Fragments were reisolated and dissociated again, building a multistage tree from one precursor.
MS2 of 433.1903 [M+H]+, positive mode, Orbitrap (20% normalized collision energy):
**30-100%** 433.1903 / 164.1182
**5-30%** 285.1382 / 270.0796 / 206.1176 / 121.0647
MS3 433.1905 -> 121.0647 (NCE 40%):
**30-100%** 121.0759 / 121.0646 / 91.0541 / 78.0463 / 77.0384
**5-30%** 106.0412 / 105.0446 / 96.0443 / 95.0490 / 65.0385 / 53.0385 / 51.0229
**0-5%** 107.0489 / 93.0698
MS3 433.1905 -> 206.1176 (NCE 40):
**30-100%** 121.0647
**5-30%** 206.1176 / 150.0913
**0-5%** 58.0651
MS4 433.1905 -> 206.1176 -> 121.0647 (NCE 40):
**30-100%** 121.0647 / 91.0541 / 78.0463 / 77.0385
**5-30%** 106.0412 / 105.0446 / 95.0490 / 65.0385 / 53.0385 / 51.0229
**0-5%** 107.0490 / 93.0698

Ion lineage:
C21H29N4O4S+ -(C13H20N4O3S)-> C8H9O+
C21H29N4O4S+ -(C9H13N3O2S)-> C12H16NO2+ -(C4H7NO)-> C8H9O+
formula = C21H28N4O4S
smiles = COc1ccc(CC(=O)NCCCS(=O)(=O)N2CCN(c3ccccn3)CC2)cc1
